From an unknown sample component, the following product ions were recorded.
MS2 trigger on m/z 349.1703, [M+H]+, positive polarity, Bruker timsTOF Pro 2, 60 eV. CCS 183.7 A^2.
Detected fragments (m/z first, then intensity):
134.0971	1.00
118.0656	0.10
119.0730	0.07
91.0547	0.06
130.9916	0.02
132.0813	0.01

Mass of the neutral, [M+H]+ basis: 349.1703 - 1.0073 = 348.1630 Da
Formula: C17H24N4O2S, +2.9 ppm, RDBE 8 (one of 55 candidates at 10 ppm).
How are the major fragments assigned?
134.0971 C9H12N+, loss of C8H13N3O2S
119.0730 C8H9N+, loss of C9H16N3O2S
118.0656 C8H8N+, loss of C9H17N3O2S
91.0547 C7H7+, loss of C10H18N4O2S
Fragment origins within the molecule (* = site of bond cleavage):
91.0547 *c1ccccc1C
What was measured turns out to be Cc1ccccc1N1CCN(S(=O)(=O)c2cnn(C(C)C)c2)CC1, i.e. C17H24N4O2S.
